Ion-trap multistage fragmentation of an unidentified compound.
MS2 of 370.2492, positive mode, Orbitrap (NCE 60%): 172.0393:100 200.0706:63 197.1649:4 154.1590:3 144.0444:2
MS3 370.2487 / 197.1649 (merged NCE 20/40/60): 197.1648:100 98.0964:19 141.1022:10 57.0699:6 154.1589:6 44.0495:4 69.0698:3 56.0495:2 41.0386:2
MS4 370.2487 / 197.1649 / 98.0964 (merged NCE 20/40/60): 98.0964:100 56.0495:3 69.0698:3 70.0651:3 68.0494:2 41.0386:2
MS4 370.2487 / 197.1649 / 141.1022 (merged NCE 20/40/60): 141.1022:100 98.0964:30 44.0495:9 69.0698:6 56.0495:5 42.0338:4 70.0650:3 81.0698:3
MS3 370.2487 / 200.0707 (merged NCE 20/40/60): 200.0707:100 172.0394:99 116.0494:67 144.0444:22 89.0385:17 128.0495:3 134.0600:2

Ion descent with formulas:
C22H32N3O2+, minus C11H11NO gives C11H21N2O+, minus C5H9NO gives C6H12N+
C22H32N3O2+, minus C11H11NO gives C11H21N2O+, minus C4H8 gives C7H13N2O+
C22H32N3O2+, minus C10H22N2 gives C12H10NO2+
Adduct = [M+H]+
Formula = C22H31N3O2
Smiles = CCCCN1CCC(CNC(=O)c2c3n(c4ccccc24)CCCO3)CC1
Name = Piboserod
